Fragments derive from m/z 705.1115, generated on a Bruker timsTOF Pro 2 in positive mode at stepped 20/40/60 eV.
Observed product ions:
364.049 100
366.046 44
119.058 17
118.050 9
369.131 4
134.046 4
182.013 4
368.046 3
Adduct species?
[2M+Na]+
Which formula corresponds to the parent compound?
C14H16ClN3O3S
Top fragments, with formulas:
364.049 C14H16ClN3NaO3S+, 119.058 C5H8N2Na+
Notes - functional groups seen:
aniline nitrogen, sulfonamide, benzene ring, imidazole, aryl chloride
Please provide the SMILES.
Cc1nc(S(=O)(=O)N2CC(C)Oc3c(Cl)cccc32)cn1C
Putative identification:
8-chloro-4-[(1,2-dimethyl-1H-imidazol-4-yl)sulfonyl]-2-methyl-3,4-dihydro-2H-1,4-benzoxazine
